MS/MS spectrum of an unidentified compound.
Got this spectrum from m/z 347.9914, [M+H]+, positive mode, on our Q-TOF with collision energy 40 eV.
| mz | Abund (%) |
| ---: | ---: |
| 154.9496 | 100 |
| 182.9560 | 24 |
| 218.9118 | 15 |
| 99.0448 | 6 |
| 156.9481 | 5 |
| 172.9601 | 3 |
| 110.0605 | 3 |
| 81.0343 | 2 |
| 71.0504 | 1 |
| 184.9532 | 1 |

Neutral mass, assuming [M+H]+: 347.9914 - 1.0073 = 346.9841 Da.
Allowing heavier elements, C12H14BrNO4S fits at +4.1 ppm (RDBE 6).
Top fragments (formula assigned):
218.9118 C6H4BrO2S+, loss of C6H11NO2
154.9496 C6H4Br+, loss of C6H11NO4S
99.0448 C5H7O2+, loss of C7H8BrNO2S
Which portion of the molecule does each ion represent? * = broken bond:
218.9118 *S(=O)(=O)c1ccc(Br)cc1
154.9496 *c1ccc(Br)cc1
99.0448 *C1CC(C(=O)O)C1
Which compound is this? (1s,3s)-3-(N-methyl-4-bromobenzenesulfonamido)cyclobutane-1-carboxylic acid, C12H14BrNO4S, SMILES CN(C1CC(C(=O)O)C1)S(=O)(=O)c1ccc(Br)cc1.
